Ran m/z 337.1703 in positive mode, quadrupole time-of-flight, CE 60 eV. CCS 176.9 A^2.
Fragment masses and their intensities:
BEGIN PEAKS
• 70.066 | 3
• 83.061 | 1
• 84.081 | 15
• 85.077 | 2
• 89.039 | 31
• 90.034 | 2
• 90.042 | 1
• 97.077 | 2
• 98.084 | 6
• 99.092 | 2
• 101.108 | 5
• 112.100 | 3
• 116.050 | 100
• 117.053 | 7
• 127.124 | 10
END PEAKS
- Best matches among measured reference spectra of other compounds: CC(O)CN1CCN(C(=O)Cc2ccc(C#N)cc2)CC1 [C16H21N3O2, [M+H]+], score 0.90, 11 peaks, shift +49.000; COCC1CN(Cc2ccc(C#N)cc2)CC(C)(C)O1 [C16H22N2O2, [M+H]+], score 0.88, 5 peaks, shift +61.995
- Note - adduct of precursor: [M+H]+
- Monoisotopic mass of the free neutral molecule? 336.1620
- So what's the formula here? C16H24N4O2S
- What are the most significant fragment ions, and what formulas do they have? 116.050 C8H6N+, 89.039 C7H5+, 84.081 C5H10N+
- What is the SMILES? c1ccc(CS(=O)(=O)NCC(C)N2CCN(C)CC2)cc1C#N
